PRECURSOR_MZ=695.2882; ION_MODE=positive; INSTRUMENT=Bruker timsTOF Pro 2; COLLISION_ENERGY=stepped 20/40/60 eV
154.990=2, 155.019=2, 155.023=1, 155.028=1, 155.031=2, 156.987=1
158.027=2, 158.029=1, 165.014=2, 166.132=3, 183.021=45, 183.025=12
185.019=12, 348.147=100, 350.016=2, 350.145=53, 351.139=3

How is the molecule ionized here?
[2M+H]+
What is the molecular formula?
C18H22ClN3O2
Contained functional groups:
amide; benzene ring; pyrrolidine; pyrazole; aryl chloride
Putative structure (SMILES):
CCOc1cc(Cl)ccc1C(=O)N1CCC(Cc2cnn(C)c2)C1
Proper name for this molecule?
4-{[1-(4-chloro-2-ethoxybenzoyl)pyrrolidin-3-yl]methyl}-1-methyl-1H-pyrazole
